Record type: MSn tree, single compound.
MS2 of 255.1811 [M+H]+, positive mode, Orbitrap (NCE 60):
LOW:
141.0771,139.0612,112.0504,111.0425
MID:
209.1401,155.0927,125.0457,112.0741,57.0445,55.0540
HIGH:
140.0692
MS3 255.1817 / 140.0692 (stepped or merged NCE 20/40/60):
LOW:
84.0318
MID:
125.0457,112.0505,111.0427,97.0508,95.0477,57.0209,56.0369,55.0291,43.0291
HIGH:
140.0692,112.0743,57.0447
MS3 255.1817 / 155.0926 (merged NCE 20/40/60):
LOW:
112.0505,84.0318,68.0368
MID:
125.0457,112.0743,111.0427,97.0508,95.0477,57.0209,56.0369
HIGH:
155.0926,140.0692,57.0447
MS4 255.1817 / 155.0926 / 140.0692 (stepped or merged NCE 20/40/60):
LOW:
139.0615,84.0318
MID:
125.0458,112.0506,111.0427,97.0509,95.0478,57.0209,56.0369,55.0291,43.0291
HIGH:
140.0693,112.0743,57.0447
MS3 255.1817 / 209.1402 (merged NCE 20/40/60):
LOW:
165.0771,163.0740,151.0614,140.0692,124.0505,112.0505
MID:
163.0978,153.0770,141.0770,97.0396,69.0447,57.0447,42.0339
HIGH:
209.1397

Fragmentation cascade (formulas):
C12H23N4O2+, minus C7H15O gives C5H8N4O+
C12H23N4O2+, minus C6H12O gives C6H11N4O+, minus CH3 gives C5H8N4O+
C12H23N4O2+, minus C2H6O gives C10H17N4O+
{"formula": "C12H22N4O2", "smiles": "n1c(NC)ncc(OC)c1NC(CO)CCCC", "name": "Interferon receptor agonist"}
